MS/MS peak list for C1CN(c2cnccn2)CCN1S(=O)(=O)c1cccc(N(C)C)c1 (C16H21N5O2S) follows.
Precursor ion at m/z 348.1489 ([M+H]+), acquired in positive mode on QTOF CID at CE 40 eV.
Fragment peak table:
163.0985 : 18 (C8H11N4+)
149.0828 : 6 (C7H9N4+)
134.0718 : 5 (C7H8N3+)
123.0797 : 9
122.0720 : 17 (C6H8N3+)
120.0814 : 44 (C8H10N+)
120.0564 : 12 (C6H6N3+)
109.0642 : 14
105.0578 : 6 (C7H7N+)
96.0564 : 100 (C4H6N3+)
79.0550 : 5 (C6H7+)
68.0503 : 27 (C4H6N+)
Collision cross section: 181.8
